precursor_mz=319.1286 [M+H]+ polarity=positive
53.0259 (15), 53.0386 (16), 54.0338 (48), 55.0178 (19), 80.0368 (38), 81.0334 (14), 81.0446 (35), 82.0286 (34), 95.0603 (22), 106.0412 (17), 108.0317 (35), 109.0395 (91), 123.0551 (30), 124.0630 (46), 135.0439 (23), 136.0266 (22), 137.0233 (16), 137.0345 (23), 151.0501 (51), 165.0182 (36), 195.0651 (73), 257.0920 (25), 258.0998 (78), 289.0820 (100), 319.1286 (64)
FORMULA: C16H18N2O5
SMILES: COc1ccc(NC(=O)c2cc(OC)c(OC)c(OC)c2)cn1
INSTRUMENT: Orbitrap ID-X, MSn scans merged into one pseudo-MS2
COLLISION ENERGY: merged NCE 20/40/45/60
